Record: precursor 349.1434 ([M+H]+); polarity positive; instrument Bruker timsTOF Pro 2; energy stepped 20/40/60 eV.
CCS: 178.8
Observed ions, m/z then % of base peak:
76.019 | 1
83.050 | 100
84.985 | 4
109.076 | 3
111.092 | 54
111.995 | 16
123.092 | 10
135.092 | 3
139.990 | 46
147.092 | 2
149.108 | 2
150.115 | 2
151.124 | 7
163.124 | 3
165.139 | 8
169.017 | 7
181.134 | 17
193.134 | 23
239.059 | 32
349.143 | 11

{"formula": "C17H21ClN4O2", "smiles": "Cc1nn(C)c(C)c1C1OCCC1CNC(=O)c1ccncc1Cl"}
